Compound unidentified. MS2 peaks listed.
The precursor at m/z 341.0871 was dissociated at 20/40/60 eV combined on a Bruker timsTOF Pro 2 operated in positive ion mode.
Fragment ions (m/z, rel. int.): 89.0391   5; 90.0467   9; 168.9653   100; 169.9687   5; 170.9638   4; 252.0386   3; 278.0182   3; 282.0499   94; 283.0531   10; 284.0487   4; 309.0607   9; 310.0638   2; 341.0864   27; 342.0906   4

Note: [M+H]+ assumed; M = 341.0871 - 1.0073 = 340.0798 Da.
Allowing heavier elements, C15H21BrN2O2 fits at +3.5 ppm (RDBE 6).
Fragment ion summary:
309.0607 C14H18BrN2O+, loss of methanol (CH4O)
282.0499 C13H17BrNO+, loss of C2H5NO
168.9653 C7H6Br+, loss of C8H16N2O2
90.0467 C7H6+, loss of C8H16BrN2O2
89.0391 C7H5+, loss of C8H17BrN2O2
Likely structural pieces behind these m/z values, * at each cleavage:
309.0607 *CC1(C(=O)NC)CCCN1Cc1cccc(Br)c1
282.0499 *C1(COC)CCCN1Cc1cccc(Br)c1
168.9653 *Cc1cccc(Br)c1
90.0467 *Cc1cccc(*)c1
Identified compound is 1-[(3-bromophenyl)methyl]-2-(methoxymethyl)-N-methylpyrrolidine-2-carboxamide; C15H21BrN2O2; CNC(=O)C1(COC)CCCN1Cc1cccc(Br)c1
A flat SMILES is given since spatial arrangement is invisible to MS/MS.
